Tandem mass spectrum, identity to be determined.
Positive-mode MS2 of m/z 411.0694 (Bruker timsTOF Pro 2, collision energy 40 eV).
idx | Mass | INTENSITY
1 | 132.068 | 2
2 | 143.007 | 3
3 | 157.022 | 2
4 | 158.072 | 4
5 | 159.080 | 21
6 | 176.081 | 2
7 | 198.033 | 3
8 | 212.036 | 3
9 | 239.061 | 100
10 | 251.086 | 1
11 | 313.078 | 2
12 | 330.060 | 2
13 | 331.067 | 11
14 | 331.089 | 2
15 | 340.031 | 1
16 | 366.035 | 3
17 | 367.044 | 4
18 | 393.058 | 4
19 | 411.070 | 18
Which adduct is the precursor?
[M+H]+
Identify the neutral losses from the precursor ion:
H2O (water) to 393.058
What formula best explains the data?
C17H16ClFN4O3S
Can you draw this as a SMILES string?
NS(=O)(=O)c1ccc2[nH]c(N3CCOC(c4ccc(F)cc4Cl)C3)nc2c1
